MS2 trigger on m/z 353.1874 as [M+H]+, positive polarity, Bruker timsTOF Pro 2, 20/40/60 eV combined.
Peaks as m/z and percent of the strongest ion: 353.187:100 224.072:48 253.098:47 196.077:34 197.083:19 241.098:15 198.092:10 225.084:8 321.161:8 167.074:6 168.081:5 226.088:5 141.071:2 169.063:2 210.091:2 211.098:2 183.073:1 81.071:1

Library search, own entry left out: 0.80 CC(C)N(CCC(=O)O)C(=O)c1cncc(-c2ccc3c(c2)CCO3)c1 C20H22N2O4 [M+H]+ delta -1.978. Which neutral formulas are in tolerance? C15H30Cl2N4O (+1.3 ppm), C21H24N2O3 (+4.1 ppm), C16H22F2N6O (-6.2 ppm), C18H26ClFN4 (-8.2 ppm); 45 CHNOPSFCl formulas within 10 ppm. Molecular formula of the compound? C21H24N2O3. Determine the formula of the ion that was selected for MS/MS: C21H25N2O3+. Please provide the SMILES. O=C(NCCC1(OC)CCC1)c1cncc(-c2ccc3c(c2)CCO3)c1.
